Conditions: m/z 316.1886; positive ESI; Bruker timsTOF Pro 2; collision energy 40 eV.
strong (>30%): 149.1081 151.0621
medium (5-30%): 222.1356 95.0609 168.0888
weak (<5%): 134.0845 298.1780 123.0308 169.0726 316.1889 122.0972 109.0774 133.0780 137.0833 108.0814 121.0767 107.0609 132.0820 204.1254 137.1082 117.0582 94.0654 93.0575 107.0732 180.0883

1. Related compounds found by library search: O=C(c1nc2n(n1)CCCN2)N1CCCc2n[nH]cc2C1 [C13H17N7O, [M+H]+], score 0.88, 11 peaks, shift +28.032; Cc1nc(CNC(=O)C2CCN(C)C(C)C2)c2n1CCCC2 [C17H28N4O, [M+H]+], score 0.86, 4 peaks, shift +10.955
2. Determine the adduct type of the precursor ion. [M+H]+
3. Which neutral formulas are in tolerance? C15H21N7O (+1.8 ppm), C12H22FN7O2 (-1.8 ppm), C10H21F4N7 (+5.9 ppm), C12H27F2N3O2S (+6.7 ppm); 21 CHNOPSFCl formulas within 10 ppm
4. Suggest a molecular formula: C15H21N7O
5. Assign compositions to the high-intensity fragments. 298.1780 C15H20N7+; 222.1356 C10H16N5O+; 168.0888 C6H10N5O+; 151.0621 C6H7N4O+; 149.1081 C9H13N2+; 134.0845 C8H10N2+; 123.0308 C4H3N4O+; 95.0609 C5H7N2+
6. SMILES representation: CC1(C)Cc2[nH]ncc2CN(C(=O)c2nc3n(n2)CCCN3)C1
